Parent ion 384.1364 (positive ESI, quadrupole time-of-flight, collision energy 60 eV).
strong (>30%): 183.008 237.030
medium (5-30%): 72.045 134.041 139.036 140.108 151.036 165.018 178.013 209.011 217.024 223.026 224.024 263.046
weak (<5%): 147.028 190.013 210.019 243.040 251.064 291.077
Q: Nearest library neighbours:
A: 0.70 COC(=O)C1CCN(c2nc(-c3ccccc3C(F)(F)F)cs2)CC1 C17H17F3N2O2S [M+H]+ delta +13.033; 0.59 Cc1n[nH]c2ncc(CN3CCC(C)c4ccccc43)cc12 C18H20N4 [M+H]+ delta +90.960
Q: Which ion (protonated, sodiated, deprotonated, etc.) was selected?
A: [M+H]+
Q: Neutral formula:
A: C18H20F3N3OS
Q: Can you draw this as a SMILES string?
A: CN(C)C(=O)C1CCN(c2nc(-c3ccccc3C(F)(F)F)cs2)CC1
